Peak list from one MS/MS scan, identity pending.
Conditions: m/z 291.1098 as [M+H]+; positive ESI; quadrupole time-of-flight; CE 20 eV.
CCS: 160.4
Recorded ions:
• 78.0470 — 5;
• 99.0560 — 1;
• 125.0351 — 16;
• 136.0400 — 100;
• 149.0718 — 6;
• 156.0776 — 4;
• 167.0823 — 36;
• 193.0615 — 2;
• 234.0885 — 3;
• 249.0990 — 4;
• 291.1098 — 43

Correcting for [M+H]+, the parent compound comes out at 291.1098 - 1.0073 = 290.1025 Da.
Exam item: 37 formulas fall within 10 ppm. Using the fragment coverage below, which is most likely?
C10H15FN4O5 -0.4 ppm, 99%
C13H14N4O4 +3.5 ppm, 100%
C8H15ClN8O2 +6.5 ppm, 100%
Equal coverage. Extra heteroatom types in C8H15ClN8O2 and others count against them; C13H14N4O4 stands (+3.5 ppm, RDBE 9).
Fragment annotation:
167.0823 C8H11N2O2+, loss of C5H4N2O2
149.0718 C8H9N2O+, loss of C5H6N2O3
136.0400 C7H6NO2+, loss of C6H9N3O2
125.0351 C5H5N2O2+, loss of C8H10N2O2
78.0470 C6H6+, loss of C7H9N4O4
Proposed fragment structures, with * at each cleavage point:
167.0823 *N(C)Cc1ccccc1[N+](=O)[O-]
149.0718 *N(C)Cc1ccccc1[N+](*)=O
136.0400 *Cc1ccccc1[N+](=O)[O-]
125.0351 *C(=O)Nc1cc(C)on1
Final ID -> Cc1cc(NC(=O)N(C)Cc2ccccc2[N+](=O)[O-])no1 | C13H14N4O4
